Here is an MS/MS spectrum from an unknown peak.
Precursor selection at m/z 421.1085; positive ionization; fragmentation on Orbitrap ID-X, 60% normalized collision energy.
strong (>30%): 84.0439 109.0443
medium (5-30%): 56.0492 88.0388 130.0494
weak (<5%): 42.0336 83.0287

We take [M+H]+, so the intact neutral weighs 421.1085 - 1.0073 = 420.1012 Da.
Of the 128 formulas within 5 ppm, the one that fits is C17H17FN6O4S (-0.9 ppm, RDBE 12).
Key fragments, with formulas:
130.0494 C5H8NO3+, loss of C12H10FN5OS
109.0443 C7H6F+, loss of C10H12N6O4S; fluorobenzyl
88.0388 C3H6NO2+, loss of C14H12FN5O2S
84.0439 C4H6NO+, loss of C13H12FN5O3S
56.0492 C3H6N+, loss of C14H12FN5O4S
Final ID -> CC(=O)NC(CSc1nc2c(=O)[nH]c(N)nc2n1Cc1ccc(F)cc1)C(=O)O | C17H17FN6O4S
